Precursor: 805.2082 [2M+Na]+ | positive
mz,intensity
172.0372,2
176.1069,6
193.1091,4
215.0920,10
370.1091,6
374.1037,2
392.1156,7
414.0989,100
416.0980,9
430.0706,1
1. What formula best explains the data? C19H21NO6S
2. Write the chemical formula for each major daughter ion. 414.0989 C19H21NNaO6S+, 370.1091 C18H21NNaO4S+, 176.1069 C11H14NO+
3. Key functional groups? carboxylic acid, aniline nitrogen, sulfonamide, benzene ring
4. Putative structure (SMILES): CCCCN(c1ccccc1C(=O)O)S(=O)(=O)c1ccc2c(c1)OCCO2
5. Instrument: Bruker timsTOF Pro 2
6. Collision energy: 40 eV
7. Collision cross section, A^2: 286.5
